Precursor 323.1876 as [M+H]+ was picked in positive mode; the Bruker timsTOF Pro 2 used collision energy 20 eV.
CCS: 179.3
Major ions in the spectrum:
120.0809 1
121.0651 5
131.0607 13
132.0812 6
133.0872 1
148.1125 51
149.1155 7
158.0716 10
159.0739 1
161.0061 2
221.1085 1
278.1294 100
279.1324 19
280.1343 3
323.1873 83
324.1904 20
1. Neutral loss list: C2H7N (dimethylamine or ethylamine) to 278.1294
2. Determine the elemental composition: C19H22N4O
3. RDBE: 11
4. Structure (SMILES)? CN(C)CC(NC(=O)Cn1ncc2ccccc21)c1ccccc1
